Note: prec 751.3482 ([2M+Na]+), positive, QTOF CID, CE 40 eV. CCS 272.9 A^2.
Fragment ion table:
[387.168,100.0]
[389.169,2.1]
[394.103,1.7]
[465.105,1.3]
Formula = C22H24N2O3
Fragments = 387.168 C22H24N2NaO3+
